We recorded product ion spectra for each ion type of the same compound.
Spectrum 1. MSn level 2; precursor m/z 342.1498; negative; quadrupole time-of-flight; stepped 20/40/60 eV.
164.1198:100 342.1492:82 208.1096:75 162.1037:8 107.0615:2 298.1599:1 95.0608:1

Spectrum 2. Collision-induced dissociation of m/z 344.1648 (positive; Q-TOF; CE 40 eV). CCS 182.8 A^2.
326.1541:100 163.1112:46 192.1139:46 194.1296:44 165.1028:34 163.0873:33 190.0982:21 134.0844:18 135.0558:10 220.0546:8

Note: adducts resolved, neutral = 343.1571 from 342.1498 as [M-H]-, 343.1575 from 344.1648 as [M+H]+.
1. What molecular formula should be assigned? C15H25N3O4S
2. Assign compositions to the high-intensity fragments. from the [M+H]+ precursor, 326.1541 C15H24N3O3S+, 194.1296 C10H16N3O+, 192.1139 C10H14N3O+, 165.1028 C9H13N2O+, 163.0873 C9H11N2O+
3. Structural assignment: O=C(O)c1[nH]c(C2CCCN(S(=O)(=O)CCC(C)C)C2)nc1C
4. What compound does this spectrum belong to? 4-methyl-2-[1-(3-methylbutanesulfonyl)piperidin-3-yl]-1H-imidazole-5-carboxylic acid
